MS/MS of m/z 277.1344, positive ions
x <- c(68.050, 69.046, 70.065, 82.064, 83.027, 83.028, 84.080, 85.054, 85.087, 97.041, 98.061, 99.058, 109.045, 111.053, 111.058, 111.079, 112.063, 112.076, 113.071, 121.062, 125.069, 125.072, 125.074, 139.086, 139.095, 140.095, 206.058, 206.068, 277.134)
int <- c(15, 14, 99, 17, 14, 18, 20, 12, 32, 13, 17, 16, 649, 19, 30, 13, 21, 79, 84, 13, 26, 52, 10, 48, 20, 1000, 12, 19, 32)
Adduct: [M+H-CH3OH]+
Neutral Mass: 308.1536
Formula: C16H21FN2O3
Diagnostic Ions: 109.045 = fluorobenzyl
Smiles: COCCN1CCCN(C(=O)Cc2ccc(F)cc2)CC1=O
Name: 4-[2-(4-fluorophenyl)acetyl]-1-(2-methoxyethyl)-1,4-diazepan-2-one
Instrument: Bruker timsTOF Pro 2
Collision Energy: 40 eV
Ccs: 157.8
